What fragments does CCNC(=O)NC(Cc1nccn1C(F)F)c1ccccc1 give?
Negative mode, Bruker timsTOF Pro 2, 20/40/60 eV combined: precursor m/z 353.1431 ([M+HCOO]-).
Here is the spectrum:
# s (30-100%)
307.1367 [C15H17F2N4O-]; 169.0764 [C11H9N2-]; 87.0557 [C3H7N2O-]
# m (5-30%)
175.0883; 81.0452 [C4H5N2-]
# w (0-5%)
186.1043
CCS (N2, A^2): 177.6
